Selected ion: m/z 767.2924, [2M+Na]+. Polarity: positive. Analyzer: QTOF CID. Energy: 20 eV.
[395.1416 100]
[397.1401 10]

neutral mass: 372.1508
formula: C20H24N2O3S
rdbe: 10
